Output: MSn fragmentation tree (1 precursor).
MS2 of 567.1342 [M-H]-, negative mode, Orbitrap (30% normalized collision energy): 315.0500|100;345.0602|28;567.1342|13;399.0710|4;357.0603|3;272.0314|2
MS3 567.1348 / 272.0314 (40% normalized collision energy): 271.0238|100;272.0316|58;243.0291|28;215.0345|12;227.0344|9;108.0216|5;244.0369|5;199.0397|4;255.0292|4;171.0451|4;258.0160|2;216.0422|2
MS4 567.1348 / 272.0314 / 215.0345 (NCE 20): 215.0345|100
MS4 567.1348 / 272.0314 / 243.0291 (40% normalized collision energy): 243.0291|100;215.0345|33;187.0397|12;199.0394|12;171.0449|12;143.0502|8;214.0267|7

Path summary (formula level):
C25H27O15-, minus C11H19O9 gives C14H8O6-, minus C2HO2 gives C12H7O4-
C25H27O15-, minus C11H19O9 gives C14H8O6-, minus CHO gives C13H7O5-
FORMULA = C25H28O15
NAME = Polygalaxanthone III
SMILES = COc1cc2c(=O)c3c(O)c(C4OC(COC5OCC(O)(CO)C5O)C(O)C(O)C4O)c(O)cc3oc2cc1O
